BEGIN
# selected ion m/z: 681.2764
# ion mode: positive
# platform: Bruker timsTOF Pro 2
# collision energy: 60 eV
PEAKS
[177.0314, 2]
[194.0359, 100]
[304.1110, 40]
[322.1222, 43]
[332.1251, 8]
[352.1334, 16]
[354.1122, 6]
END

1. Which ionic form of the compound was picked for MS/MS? [2M+Na]+
2. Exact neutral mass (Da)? 329.1427
3. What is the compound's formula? C19H20FNO3
4. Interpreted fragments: 304.1110 C18H16FNNaO+
5. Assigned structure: CC(C)(C#N)c1ccccc1COc1c(CO)cc(F)cc1CO
